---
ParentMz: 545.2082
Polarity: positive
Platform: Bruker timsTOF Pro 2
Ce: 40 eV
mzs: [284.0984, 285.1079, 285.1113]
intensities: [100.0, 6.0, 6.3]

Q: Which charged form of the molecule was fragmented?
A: [2M+Na]+
Q: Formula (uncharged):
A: C11H14F3N3O
Q: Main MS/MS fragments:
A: 284.0984 C11H14F3N3NaO+
